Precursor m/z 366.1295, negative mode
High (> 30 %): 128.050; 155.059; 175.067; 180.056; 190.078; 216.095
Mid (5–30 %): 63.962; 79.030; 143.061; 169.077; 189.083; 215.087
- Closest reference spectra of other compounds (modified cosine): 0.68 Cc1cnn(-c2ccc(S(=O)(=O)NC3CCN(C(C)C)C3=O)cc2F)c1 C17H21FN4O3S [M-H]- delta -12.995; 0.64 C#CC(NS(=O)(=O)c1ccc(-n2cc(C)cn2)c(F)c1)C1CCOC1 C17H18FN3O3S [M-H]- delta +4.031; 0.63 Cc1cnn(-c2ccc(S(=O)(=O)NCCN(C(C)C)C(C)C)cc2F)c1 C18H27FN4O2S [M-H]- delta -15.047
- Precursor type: [M-H]-
- Which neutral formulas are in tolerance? C17H22FN3O3S (+0.5 ppm), C16H21N3O7 (-3.2 ppm), C15H27FNO4PS (-4.0 ppm), C17H25ClF3NS (+5.3 ppm); 85 CHNOPSFCl formulas within 10 ppm
- Molecular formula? C17H22FN3O3S
- Functional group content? sulfonamide, benzene ring, pyrazole, aryl fluoride
- Translate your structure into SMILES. Cc1cnn(-c2ccc(S(=O)(=O)NC3CCOC(C)(C)C3)cc2F)c1
- Proposed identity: N-(2,2-dimethyloxan-4-yl)-3-fluoro-4-(4-methyl-1H-pyrazol-1-yl)benzene-1-sulfonamide
- Instrument: Bruker timsTOF Pro 2
- Which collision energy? 60 eV
- Collision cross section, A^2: 191.4
